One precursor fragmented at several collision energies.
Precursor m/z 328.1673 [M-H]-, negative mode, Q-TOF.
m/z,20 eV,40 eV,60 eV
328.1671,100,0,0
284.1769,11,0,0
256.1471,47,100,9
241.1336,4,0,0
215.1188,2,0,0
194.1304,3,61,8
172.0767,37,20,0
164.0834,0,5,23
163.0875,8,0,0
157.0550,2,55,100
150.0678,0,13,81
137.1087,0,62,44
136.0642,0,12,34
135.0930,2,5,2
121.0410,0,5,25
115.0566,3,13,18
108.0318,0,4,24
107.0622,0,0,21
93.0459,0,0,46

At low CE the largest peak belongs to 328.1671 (C18H22N3O3-); by high CE, 157.0550 (C10H7NO-) is largest.
{"fragments": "284.1769 C17H22N3O-, 256.1471 C15H18N3O-, 194.1304 C10H16N3O-, 164.0834 C8H10N3O-, 157.0550 C10H7NO-, 150.0678 C7H8N3O-, 137.1087 C8H13N2-, 136.0642 C7H8N2O-", "formula": "C18H23N3O3", "smiles": "C(c1ccc(C(=O)O)cc1)N(C)C(=O)c1cn(CC)nc1C(C)C", "name": "4-({1-[1-ethyl-3-(propan-2-yl)-1H-pyrazol-4-yl]-N-methylformamido}methyl)benzoic acid"}
